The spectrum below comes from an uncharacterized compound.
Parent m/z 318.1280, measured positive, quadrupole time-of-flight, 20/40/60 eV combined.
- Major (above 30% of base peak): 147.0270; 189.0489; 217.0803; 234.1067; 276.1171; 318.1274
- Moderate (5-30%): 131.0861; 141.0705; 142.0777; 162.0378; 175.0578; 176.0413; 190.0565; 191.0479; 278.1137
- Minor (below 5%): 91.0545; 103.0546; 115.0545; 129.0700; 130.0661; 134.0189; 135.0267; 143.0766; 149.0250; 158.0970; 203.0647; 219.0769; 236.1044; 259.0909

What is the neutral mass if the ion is [M+H]+? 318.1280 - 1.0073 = 317.1207 Da.
Formula: C16H19N3O2S, +2.9 ppm, RDBE 9 (one of 50 candidates at 10 ppm).
Fragment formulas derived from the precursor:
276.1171 C14H18N3OS+, loss of ketene (C2H2O)
234.1067 C12H16N3S+, loss of C4H4O2
217.0803 C12H13N2S+, loss of C4H7NO2
190.0565 C10H10N2S+, loss of C6H10NO2
189.0489 C10H9N2S+, loss of C6H11NO2
Conclusion: N-{3-[4-(2-acetamido-1,3-thiazol-4-yl)phenyl]propyl}acetamide, C16H19N3O2S, CC(=O)NCCCc1ccc(-c2csc(NC(C)=O)n2)cc1.
